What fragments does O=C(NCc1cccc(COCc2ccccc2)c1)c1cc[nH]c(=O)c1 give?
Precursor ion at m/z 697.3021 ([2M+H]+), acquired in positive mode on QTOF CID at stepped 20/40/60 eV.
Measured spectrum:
HIGH (above 30% of base peak) at m/z 349.155 [C21H21N2O3+]; 241.098 [C14H13N2O2+]; 91.055 [C7H7+].
MID (5-30%) at m/z 184.076; 331.144 [C21H19N2O2+]; 193.102 [C15H13+].
LOW (below 5%) at m/z 121.065 [C8H9O+]; 181.101 [C14H13+]; 257.092 [C14H13N2O3+]; 198.091; 122.024 [C6H4NO2+].
Ion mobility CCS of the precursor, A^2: 256.7
